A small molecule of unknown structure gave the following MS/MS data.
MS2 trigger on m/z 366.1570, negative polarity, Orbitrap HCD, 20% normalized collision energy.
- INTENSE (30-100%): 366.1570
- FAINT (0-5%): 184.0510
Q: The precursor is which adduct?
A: [M-H]-
Q: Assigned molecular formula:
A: C19H21N5O3
Q: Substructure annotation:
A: amide, imide, urea, benzene ring, pyrazole
Q: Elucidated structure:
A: c1ccc(-c2cn[nH]c2)cc1NC(=O)CN1C(=O)NC2(CCCCC2)C1=O
